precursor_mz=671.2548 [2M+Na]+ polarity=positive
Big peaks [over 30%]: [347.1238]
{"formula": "C16H16N6O2", "fragments": "347.1238 C16H16N6NaO2+", "instrument": "Bruker timsTOF Pro 2", "collision_energy": "40 eV", "ccs": "246.8"}
